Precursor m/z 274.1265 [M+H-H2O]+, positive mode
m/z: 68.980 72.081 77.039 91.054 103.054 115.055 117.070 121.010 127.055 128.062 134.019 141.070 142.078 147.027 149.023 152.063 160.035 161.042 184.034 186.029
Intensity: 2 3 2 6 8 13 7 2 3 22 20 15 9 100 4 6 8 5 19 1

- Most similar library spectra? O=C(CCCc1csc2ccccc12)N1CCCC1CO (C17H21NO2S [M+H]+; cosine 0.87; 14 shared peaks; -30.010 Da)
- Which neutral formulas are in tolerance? C16H21NO2S (+1.7 ppm), C12H21NO7 (-6.9 ppm), C13H25NO2S2 (-9.9 ppm); 21 CHNOPSFCl formulas within 10 ppm
- Formula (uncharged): C16H21NO2S
- Annotated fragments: 184.034 C12H8S+, 161.042 C10H9S+, 160.035 C10H8S+, 147.027 C9H7S+, 134.019 C8H6S+
- How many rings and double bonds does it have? 7
- Proposed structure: CC(C)(O)CNC(=O)CCCc1csc2ccccc12
- MS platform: Bruker timsTOF Pro 2
- Which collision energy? 60 eV
- Collision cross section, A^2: 155.5
